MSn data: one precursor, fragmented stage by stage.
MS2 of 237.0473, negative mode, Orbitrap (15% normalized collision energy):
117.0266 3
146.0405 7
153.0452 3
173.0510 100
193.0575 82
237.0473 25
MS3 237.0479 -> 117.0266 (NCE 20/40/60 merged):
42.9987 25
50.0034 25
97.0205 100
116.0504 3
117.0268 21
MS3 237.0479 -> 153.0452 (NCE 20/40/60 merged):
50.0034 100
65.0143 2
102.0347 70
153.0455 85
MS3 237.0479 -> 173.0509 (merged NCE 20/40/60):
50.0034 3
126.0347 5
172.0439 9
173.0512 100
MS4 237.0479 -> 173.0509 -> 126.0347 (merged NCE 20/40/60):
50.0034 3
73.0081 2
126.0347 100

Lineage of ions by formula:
C11H7F2N2O2- -(C7H4O2)-> C4H3F2N2-
C11H7F2N2O2- -(CH2F2O2)-> C10H5N2-
C11H7F2N2O2- -(CHFO2)-> C10H6FN2- -(CH2FN)-> C9H4N-
1. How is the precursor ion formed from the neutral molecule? [M-H]-
2. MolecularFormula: C11H8F2N2O2
3. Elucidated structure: C(F)(F)c1c(C(=O)O)cnn1-c1ccccc1
4. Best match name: 5-(difluoromethyl)-1-phenyl-1H-pyrazole-4-carboxylic acid
